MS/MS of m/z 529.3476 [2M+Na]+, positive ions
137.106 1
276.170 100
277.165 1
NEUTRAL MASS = 253.1790
FORMULA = C13H23N3O2
PRECURSOR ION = C26H46N6NaO4+
GROUPS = amide, lactam, primary amine, piperidine
SMILES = NCC1CCCCN1C(=O)CCN1CCCC1=O
INSTRUMENT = Bruker timsTOF Pro 2
COLLISION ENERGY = stepped 20/40/60 eV
CCS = 231.2
